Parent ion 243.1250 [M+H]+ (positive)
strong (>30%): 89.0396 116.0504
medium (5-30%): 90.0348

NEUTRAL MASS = 242.1168
FORMULA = C13H14N4O
SMILES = CCCc1nnc(NCc2cccc(C#N)c2)o1
INSTRUMENT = Bruker timsTOF Pro 2
COLLISION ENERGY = 60 eV
